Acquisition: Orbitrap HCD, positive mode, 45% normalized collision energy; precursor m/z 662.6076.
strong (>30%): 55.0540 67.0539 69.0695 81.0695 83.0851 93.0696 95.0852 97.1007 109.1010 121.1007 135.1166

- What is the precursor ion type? [M]+
- From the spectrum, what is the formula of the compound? C42H80NO4+
- Top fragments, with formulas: 95.0852 C7H11+, 81.0695 C6H9+, 69.0695 C5H9+
- What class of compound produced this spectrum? Lipids and lipid-like molecules > Fatty Acyls > Fatty acid esters
- What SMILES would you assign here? CCCCCCCCC=CCCCCCCCC(=O)OCC(C[N+](C)(C)C)OC(=O)CCCCCCCC=CCCCCCCCC
